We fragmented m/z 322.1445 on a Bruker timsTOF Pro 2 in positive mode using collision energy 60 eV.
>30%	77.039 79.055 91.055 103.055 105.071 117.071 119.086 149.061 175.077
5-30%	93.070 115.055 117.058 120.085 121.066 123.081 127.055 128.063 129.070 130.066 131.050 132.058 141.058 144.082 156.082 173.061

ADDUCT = [M+H]+
FORMULA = C20H19NO3
GROUPS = amide; benzene ring
SMILES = Cc1cc(C)c2c(=O)cc(C(=O)Nc3c(C)cccc3C)oc2c1
NAME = N-(2,6-dimethylphenyl)-5,7-dimethyl-4-oxo-4H-chromene-2-carboxamide
